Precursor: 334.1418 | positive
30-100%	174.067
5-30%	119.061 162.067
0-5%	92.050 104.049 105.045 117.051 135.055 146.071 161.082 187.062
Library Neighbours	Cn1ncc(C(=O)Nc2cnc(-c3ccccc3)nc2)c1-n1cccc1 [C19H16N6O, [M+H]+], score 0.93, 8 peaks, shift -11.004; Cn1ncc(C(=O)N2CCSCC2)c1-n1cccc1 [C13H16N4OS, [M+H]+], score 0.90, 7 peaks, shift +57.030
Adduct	[M+H]+
Neutral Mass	333.1338
Formula	C17H15N7O
Precursor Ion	C17H16N7O+
Fragments	187.062 C9H7N4O+, 174.067 C9H8N3O+, 162.067 C8H8N3O+, 161.082 C8H9N4+
Groups	amide, benzene ring, pyrazole
Smiles	c1cccn1-c1c(C(=O)Nc2ccc(-c3nnc[nH]3)cc2)cnn1C
Instrument	Bruker timsTOF Pro 2
Collision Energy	40 eV
Ccs	186.3
